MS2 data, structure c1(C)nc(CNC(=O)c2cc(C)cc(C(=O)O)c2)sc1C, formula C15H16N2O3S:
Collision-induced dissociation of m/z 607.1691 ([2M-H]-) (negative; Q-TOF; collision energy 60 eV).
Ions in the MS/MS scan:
big peaks (>30%): m/z 134.0608 [C8H8NO-]
mid-size peaks (5-30%): m/z 85.0121 124.0218 [C6H6NS-] 259.0918 [C14H15N2OS-]
